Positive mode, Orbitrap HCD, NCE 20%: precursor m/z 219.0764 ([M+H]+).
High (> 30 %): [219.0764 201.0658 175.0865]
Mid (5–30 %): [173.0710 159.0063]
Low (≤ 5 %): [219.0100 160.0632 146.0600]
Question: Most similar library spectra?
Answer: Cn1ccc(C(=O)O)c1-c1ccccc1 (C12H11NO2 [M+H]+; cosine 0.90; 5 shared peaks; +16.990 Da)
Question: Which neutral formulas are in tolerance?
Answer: C11H10N2O3 (-0.1 ppm), C8H14ClF3O (+2.7 ppm), C6H13F3N2OS (-4.3 ppm); 6 CHNOPSFCl formulas within 5 ppm
Question: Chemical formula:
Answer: C11H10N2O3
Question: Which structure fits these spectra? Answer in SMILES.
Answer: Cn1nc(CC(=O)O)c2ccccc2c1=O
